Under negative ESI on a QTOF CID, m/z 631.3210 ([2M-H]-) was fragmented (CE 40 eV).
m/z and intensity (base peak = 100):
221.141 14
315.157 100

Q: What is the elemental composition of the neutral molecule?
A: C15H20N6O2
Q: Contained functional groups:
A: amide; methoxy; pyrrolidine; pyrazole
Q: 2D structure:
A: COCc1n[nH]c(C2CN(C(=O)c3cn[nH]c3)CC2C2CC2)n1
